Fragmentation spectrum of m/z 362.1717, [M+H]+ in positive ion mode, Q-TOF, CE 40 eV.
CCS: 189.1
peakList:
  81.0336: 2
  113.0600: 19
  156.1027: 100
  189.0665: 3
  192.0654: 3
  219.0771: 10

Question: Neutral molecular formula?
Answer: C18H23N3O5
Question: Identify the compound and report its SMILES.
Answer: COC(=O)C1CCN(Cc2nc3cc(OC)c(OC)cc3c(=O)[nH]2)CC1
